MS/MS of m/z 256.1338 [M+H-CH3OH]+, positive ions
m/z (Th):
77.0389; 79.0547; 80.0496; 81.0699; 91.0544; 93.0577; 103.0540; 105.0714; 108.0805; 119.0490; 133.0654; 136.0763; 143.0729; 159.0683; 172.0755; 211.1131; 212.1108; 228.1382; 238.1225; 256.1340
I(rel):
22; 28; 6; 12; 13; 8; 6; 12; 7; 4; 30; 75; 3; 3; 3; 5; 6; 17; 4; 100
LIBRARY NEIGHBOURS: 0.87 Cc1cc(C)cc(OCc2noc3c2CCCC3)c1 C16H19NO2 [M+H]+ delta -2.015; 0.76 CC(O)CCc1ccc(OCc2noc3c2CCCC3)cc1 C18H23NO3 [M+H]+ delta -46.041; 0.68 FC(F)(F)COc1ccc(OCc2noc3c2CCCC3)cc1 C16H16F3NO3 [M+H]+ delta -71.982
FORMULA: C17H21NO3
FRAGMENTS: 136.0763 C8H10NO+; 133.0654 C9H9O+; 79.0547 C6H7+
SMILES: COCCc1ccc(OCc2noc3c2CCCC3)cc1
INSTRUMENT: Bruker timsTOF Pro 2
COLLISION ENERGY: 20/40/60 eV combined
CCS: 162.0
